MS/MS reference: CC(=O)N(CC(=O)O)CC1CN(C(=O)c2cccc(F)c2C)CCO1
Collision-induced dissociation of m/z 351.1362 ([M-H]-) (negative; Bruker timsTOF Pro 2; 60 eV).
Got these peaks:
m/z:
72.0465; 74.0253; 86.0615; 89.0399; 109.0466; 153.0363; 194.0625; 196.0763
I:
12.8; 2.5; 3.2; 46.7; 100.0; 3.2; 5.9; 2.2
assignment:
C3H6NO-; C2H4NO2-; C4H8NO-; C7H5-; C7H6F-; -; C10H9FNO2-; C13H10NO-
